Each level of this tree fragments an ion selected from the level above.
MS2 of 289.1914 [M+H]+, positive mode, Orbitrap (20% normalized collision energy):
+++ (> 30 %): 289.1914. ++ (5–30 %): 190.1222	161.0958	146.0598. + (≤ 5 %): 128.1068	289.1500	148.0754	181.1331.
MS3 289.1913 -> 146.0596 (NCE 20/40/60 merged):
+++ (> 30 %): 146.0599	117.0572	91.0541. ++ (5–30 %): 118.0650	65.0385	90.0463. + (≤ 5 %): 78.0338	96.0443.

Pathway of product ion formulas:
C17H25N2O2+ -(C8H17NO)-> C9H8NO+
{"formula": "C17H24N2O2", "smiles": "CCCC1(CO)CCN(C(=O)c2cccnc2C2CC2)C1"}
